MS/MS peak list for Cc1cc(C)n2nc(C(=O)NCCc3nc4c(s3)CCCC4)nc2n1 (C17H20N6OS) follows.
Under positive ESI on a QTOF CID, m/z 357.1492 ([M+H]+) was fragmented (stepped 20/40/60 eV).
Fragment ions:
# high
166.0693 [C9H12NS+] 357.1500 [C17H21N6OS+]
# mid
79.0544 138.0377 [C7H8NS+] 168.0657 175.0621 [C8H7N4O+] 192.0888 [C8H10N5O+]
# low
77.0385 113.0423 209.0752 [C10H13N2OS+]
